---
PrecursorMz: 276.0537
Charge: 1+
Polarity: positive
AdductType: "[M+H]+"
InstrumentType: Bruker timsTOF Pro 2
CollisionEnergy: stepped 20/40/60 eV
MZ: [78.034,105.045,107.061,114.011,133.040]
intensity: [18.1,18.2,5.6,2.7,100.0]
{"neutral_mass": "275.0462", "formula": "C13H10ClN3O2", "groups": "amide; phenol; nitrile; benzene ring; aryl chloride", "smiles": "Cn1cc(C#N)cc1C(=O)Nc1ccc(Cl)cc1O"}
